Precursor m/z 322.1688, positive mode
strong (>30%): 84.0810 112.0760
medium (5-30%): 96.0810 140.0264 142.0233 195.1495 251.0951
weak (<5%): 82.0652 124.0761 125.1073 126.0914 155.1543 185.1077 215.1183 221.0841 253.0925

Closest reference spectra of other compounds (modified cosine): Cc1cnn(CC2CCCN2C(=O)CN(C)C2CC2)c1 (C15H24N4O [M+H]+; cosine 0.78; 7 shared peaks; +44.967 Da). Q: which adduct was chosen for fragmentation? [M+H]+. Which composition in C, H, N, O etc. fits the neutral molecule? C17H24ClN3O. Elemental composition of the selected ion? C17H25ClN3O+. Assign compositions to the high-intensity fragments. 140.0264 C7H7ClN+, 112.0760 C6H10NO+, 84.0810 C5H10N+. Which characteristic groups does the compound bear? amide, tertiary amine, aniline nitrogen, benzene ring, pyrrolidine, aryl chloride. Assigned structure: c1cccc(NCC(=O)N2CCCC2CN2CCCC2)c1Cl. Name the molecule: 2-[(2-chlorophenyl)amino]-1-{2-[(pyrrolidin-1-yl)methyl]pyrrolidin-1-yl}ethan-1-one. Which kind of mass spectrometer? Bruker timsTOF Pro 2. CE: 40 eV. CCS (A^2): 171.9.
